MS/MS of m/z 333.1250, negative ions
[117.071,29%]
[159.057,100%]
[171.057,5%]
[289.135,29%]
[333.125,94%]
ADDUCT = [M-H]-
FORMULA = C20H18N2O3
FRAGMENTS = 289.135 C19H17N2O-; 171.057 C10H7N2O-; 159.057 C9H7N2O-; 117.071 C9H9-
SMILES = N#CCc1cccc(C(=O)N2CC(C(=O)O)C(c3ccccc3)C2)c1
INSTRUMENT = Bruker timsTOF Pro 2
COLLISION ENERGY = 20 eV
CCS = 191.7
